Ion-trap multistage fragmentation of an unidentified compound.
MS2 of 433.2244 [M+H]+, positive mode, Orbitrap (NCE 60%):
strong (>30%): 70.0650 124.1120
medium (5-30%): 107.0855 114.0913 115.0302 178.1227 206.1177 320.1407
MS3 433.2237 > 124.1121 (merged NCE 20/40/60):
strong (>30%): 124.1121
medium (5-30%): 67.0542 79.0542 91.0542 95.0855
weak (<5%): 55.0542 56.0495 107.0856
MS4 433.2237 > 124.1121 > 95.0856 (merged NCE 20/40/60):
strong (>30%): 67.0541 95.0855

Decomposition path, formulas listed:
C22H30FN4O4+ -(C14H16FN3O4)-> C8H14N+ -(CH3N)-> C7H11+
Q: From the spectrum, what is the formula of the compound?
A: C22H29FN4O4
Q: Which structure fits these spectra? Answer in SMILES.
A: O=C1CC(C(=O)N2CC3CCCC3(COc3ncc(F)cn3)C2)CN1C1CCOCC1
